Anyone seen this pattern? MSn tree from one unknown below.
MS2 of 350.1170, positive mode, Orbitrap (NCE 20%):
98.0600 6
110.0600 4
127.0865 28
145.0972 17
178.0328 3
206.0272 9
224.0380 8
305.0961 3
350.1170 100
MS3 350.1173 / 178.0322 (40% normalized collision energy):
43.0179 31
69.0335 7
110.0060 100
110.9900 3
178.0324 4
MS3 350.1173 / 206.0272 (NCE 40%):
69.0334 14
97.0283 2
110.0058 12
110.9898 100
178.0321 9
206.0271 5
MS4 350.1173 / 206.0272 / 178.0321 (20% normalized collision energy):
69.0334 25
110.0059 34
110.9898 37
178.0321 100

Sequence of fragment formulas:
C16H20N3O4S+, minus C7H12N2O3 gives C9H8NOS+
C16H20N3O4S+, minus C6H12N2O2 gives C10H8NO2S+, minus CO gives C9H8NOS+
Q: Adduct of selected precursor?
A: [M+H]+
Q: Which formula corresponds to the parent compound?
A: C16H19N3O4S
Q: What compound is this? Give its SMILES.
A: Cc1oc(-c2cccs2)nc1CC(=O)N1CCC(O)(C(N)=O)CC1
